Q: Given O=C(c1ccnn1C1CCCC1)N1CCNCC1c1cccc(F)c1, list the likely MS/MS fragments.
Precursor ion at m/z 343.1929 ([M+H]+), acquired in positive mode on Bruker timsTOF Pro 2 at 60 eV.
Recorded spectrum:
Tall [over 30%]: m/z 94.0402; 95.0242
Medium [5 to 30%]: m/z 138.0665
CCS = 188.9
